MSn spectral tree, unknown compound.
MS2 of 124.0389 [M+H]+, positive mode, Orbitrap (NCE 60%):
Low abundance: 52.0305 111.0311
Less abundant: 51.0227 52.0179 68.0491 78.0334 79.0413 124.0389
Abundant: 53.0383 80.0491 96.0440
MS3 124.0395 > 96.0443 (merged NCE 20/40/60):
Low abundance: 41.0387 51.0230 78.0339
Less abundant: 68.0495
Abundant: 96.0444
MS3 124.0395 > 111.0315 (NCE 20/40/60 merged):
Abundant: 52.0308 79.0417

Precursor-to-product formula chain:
C6H6NO2+ -(CO)-> C5H6NO+
C6H6NO2+ -(CH)-> C5H5NO2+
Write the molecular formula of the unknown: C6H5NO2
Biosynthetic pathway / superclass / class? Alkaloids > Nicotinic acid alkaloids
Proposed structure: O=C(O)c1cccnc1
What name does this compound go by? nicotinic acid
Source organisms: Homo sapiens, Angelica sinensis, among others
